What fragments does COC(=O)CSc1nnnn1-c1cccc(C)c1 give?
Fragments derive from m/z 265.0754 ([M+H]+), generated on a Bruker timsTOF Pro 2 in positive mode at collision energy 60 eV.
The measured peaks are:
m/z (Th)	I(rel)	Ion
77.0389	838	C6H5+
79.0542	282	C6H7+
91.0546	999	C7H7+
104.0498	607
106.0650	476
118.0527	217
131.0605	579
163.0326	627
